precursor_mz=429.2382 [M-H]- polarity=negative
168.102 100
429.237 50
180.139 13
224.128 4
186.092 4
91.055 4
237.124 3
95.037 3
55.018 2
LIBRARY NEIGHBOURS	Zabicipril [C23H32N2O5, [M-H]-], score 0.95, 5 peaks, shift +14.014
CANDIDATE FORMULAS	C27H39ClS (-1.4 ppm), C17H39FN4O3S2 (+1.7 ppm), C24H34N2O5 (-3.0 ppm); 42 CHNOPSFCl formulas within 5 ppm
FORMULA	C24H34N2O5
CLASS	Amino acids, peptides, and analogues
SMILES	CCOC(=O)C(CCc1ccccc1)NC(C)C(=O)N1C(C(=O)O)CC2CCCCC21
NAME	trandolapril
INSTRUMENT	Orbitrap ID-X
COLLISION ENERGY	merged NCE 20/30/60
